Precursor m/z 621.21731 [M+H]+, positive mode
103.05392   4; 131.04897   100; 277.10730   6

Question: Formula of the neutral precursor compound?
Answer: C30H36O14
Question: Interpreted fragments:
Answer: 277.10730 C15H17O5+; 131.04897 C9H7O+; 103.05392 C8H7+
Question: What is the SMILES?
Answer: C1(OC23C=COC(OC4OC(CO)C(O)C(O)C4O)C2C(C)=CC3=O)OC(C)C(O)C(OC(=O)C=Cc2ccccc2)C1O
Question: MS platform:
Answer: Orbitrap ID-X
Question: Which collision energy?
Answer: NCE 30
